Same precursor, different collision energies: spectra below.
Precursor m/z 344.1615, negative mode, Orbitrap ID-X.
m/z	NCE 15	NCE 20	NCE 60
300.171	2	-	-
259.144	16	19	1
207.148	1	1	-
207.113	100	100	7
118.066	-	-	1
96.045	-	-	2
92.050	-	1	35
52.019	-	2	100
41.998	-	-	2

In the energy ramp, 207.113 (C11H15N2O2-) starts as the base peak and 52.019 (C3H2N-) ends as it.
{"adduct": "[M-H]-", "fragments": "259.144 C15H19N2O2-; 207.113 C11H15N2O2-; 92.050 C6H6N-; 52.019 C3H2N-", "formula": "C18H23N3O4", "name": "5-[(2,2-dimethyloxan-4-yl)carbamoyl]-1-phenyl-4,5-dihydro-1H-pyrazole-3-carboxylic acid", "smiles": "CC1(C)CC(NC(=O)C2CC(C(=O)O)=NN2c2ccccc2)CCO1"}
